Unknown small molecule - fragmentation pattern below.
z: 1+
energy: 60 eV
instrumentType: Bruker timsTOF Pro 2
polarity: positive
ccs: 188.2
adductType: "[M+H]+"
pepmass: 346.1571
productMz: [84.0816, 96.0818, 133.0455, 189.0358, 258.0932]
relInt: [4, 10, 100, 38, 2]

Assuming [M+H]+, subtracting the adduct gives 346.1571 - 1.0073 = 345.1498 Da for the neutral.
Formula: C18H20FN3O3, +2.8 ppm, RDBE 10 (one of 59 candidates at 10 ppm).
Peak-by-peak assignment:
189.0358 C11H6FO2+, loss of C7H15N3O
133.0455 C9H6F+, loss of C9H15N3O3
96.0818 C6H10N+, loss of C12H11FN2O3
84.0816 C5H10N+, loss of C13H11FN2O3; tetrahydropyridinium (piperidine type)
For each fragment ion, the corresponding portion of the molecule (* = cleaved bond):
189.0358 *C(=O)c1ccc(-c2ccc(F)cc2)o1
96.0818 *CN1CCC(*)CC1
84.0816 *C1CCN(*)CC1
Result: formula C18H20FN3O3, SMILES NC(=O)CN1CCC(NC(=O)c2ccc(-c3ccc(F)cc3)o2)CC1
